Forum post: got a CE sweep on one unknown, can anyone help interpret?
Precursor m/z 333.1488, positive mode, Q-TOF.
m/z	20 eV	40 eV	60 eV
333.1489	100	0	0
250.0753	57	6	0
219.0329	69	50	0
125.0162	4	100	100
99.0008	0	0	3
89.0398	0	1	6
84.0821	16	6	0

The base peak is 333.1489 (C17H22ClN4O+) when the collision energy is low and 125.0162 (C7H6Cl+) when it is high.
Fragmented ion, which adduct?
[M+H]+
Candidate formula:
C17H21ClN4O
Inferred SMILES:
CN(C(=O)c1cnn(Cc2ccccc2Cl)c1)C1CCNCC1
